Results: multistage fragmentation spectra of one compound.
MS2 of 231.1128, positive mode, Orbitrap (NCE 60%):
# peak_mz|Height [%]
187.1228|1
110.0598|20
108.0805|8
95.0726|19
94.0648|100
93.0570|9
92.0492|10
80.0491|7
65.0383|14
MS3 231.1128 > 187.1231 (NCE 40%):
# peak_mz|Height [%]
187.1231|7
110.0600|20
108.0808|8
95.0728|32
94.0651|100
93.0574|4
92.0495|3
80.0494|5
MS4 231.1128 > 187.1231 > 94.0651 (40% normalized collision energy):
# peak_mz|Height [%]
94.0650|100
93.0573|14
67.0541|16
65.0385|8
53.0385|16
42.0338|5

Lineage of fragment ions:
C13H15N2O2+ -(CO2)-> C12H15N2+ -(C6H7N)-> C6H8N+
ADDUCT: [M+H]+
FORMULA: C13H14N2O2
SMILES: c1c(C(=O)O)c(C)n(Cc2ccccn2)c1C
